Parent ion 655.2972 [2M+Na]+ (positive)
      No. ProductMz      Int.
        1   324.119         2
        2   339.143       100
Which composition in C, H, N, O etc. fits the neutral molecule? C16H20N4O3. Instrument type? Bruker timsTOF Pro 2. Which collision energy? 60 eV. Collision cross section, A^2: 239.1.
